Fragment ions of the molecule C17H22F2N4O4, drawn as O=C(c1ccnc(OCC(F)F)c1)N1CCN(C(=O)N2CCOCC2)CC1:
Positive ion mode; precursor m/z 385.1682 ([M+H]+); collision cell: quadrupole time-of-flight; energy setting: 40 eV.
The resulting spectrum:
385.1691 (77), 298.1000 (8), 270.1050 (6), 229.0784 (5), 188.0509 (3), 186.0367 (100), 160.0572 (15), 158.0416 (9), 122.0241 (6), 114.0552 (62), 106.0291 (4), 70.0287 (22)
Ion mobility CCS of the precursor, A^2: 185.7
